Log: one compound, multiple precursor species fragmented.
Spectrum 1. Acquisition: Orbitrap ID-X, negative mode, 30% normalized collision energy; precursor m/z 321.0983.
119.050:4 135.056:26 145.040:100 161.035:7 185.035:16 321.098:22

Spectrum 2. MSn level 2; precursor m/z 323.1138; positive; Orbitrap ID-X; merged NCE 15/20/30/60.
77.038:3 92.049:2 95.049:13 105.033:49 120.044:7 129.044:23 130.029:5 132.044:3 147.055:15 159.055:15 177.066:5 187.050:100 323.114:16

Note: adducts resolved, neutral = 322.1056 from 321.0983 as [M-H]-, 322.1065 from 323.1138 as [M+H]+.
Q: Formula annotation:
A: C17H14N4O3
Q: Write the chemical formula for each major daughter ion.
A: from the [M-H]- precursor, 185.035 C10H5N2O2-, 161.035 C8H5N2O2-, 145.040 C8H5N2O-, 135.056 C7H7N2O-
Q: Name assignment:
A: N'-[2-(4-oxoquinazolin-3-yl)acetyl]benzohydrazide
Q: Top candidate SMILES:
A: O=C(Cn1cnc2ccccc2c1=O)NNC(=O)c1ccccc1
